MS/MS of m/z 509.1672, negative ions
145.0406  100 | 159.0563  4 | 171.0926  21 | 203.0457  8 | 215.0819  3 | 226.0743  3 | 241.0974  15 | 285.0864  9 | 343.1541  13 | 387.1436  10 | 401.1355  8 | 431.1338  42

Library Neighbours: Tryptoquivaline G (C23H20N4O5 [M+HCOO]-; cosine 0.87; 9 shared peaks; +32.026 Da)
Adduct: [M+HCOO]-
Candidate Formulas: C15H34FN4O5PS2 (-0.5 ppm), C10H26F6N10S2 (+0.5 ppm), C24H24N4O6 (-1.3 ppm), C18H35Cl2FN2O4S (+2.4 ppm), C12H27ClF6N8S (+3.8 ppm); 140 CHNOPSFCl formulas within 5 ppm
Formula: C24H24N4O6
Class: Carboxylic acids and derivatives / Amino acids, peptides, and analogues
Name: Tryptoquivaline R
Smiles: COC(=O)C(CC1(O)c2ccccc2N2C(=O)C(C)(C)N(O)C21)n1cnc2ccccc2c1=O
Instrument: Orbitrap ID-X
Collision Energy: NCE 20
